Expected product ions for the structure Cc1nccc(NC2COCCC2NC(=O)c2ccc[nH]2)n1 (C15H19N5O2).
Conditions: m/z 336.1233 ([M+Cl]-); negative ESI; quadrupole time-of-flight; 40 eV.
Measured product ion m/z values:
Big peaks	108.057 207.125 233.104 161.072 300.147
Small peaks	134.071 191.080
CCS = 179.7
